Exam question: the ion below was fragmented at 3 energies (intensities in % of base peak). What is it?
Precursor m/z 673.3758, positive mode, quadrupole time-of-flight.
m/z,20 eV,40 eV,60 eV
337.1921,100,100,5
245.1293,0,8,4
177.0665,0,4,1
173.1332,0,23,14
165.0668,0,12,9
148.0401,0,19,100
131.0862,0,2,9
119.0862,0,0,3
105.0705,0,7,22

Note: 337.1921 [C21H25N2O2+] is the top peak at low CE, replaced by 148.0401 [C8H6NO2+] once the energy is high.
adduct: [2M+H]+
formula: C21H24N2O2
smiles: Cc1ccc(C2C(C)CCCN2C(=O)c2cccc(C(N)=O)c2)cc1
name: 3-[3-methyl-2-(4-methylphenyl)piperidine-1-carbonyl]benzamide
